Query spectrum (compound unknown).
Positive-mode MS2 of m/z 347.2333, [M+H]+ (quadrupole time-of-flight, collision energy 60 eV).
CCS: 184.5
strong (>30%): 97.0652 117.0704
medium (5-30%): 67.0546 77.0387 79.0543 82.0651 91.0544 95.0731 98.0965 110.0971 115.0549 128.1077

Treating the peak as [M+H]+ leaves a neutral of 347.2333 - 1.0073 = 346.2260 Da.
18 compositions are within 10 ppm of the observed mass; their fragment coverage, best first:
C20H30N2O3 +1.1 ppm, 92%
C16H26N8O +8.9 ppm, 92%
C18H27FN6 -6.1 ppm, 72%
The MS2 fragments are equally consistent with C20H30N2O3 and with C16H26N8O; C20H30N2O3 is the formula (+1.1 ppm, RDBE 7).
How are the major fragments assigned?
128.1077 C7H14NO+, loss of C13H17NO2
117.0704 C9H9+, loss of C11H22N2O3
115.0549 C9H7+, loss of C11H24N2O3
110.0971 C7H12N+, loss of C13H19NO3
97.0652 C6H9O+, loss of C14H22N2O2
82.0651 C5H8N+, loss of C15H23NO3
79.0543 C6H7+, loss of C14H24N2O3
Substructure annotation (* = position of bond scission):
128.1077 *N(C)CC1(*)CCOCC1
117.0704 *CCCc1ccccc1*
115.0549 *CCCc1ccccc1*
97.0652 *CC1(*)CCOCC1
Here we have 3-[(4-hydroxyoxan-4-yl)methyl]-3-methyl-1-[(1-methyl-1,2,3,4-tetrahydronaphthalen-1-yl)methyl]urea, C20H30N2O3, whose SMILES is CN(CC1(O)CCOCC1)C(=O)NCC1(C)CCCc2ccccc21.
